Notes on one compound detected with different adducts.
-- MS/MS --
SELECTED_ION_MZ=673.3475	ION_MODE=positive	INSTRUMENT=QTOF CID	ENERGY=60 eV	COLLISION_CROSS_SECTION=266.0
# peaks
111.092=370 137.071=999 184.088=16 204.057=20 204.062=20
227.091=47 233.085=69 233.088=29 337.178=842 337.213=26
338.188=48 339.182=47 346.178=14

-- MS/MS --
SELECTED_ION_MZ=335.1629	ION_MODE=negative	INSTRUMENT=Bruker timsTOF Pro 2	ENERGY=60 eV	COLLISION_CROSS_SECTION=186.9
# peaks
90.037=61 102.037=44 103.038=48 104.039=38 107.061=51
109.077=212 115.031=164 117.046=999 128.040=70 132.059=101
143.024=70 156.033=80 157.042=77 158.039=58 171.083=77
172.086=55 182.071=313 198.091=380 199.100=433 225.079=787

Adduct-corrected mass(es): 336.1701 from 673.3475 as [2M+H]+; 336.1702 from 335.1629 as [M-H]-.
Question: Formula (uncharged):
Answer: C18H20N6O
Question: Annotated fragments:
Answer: from the [M-H]- precursor, 225.079 C12H9N4O-, 199.100 C11H11N4-, 182.071 C11H8N3-, 117.046 C7H5N2-, 109.077 C6H9N2-
Question: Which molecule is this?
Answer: N-[3-(3-cyclopropyl-1H-1,2,4-triazol-5-yl)phenyl]-1,3,5-trimethyl-1H-pyrazole-4-carboxamide
Question: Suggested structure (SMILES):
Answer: c1c(NC(=O)c2c(C)nn(C)c2C)cccc1-c1nc(C2CC2)n[nH]1
